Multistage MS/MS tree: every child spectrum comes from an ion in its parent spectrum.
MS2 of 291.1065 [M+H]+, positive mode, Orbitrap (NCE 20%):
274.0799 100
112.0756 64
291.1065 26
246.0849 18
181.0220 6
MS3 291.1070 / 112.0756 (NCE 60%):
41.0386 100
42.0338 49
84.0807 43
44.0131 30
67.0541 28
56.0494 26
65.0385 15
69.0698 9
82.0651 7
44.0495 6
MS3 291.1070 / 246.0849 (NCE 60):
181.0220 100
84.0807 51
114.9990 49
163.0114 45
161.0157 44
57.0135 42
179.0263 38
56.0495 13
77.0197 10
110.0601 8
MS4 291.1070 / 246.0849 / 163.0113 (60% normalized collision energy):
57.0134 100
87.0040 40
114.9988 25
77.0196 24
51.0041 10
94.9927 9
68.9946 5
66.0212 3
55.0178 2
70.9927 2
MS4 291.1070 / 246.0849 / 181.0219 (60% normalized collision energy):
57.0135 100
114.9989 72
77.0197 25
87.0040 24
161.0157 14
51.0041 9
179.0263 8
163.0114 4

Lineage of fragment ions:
C11H14F3N4O2+, minus C5H4F3N3O gives C6H10NO+
C11H14F3N4O2+, minus CH3NO gives C10H11F3N3O+, minus C5H9N gives C5H2F3N2O+
C11H14F3N4O2+, minus CH3NO gives C10H11F3N3O+, minus C2H8FN gives C8H3F2N2O+
formula: C11H13F3N4O2
smiles: C(F)(F)(F)c1cc(C(=O)N2CCCC(C(N)=O)C2)n[nH]1
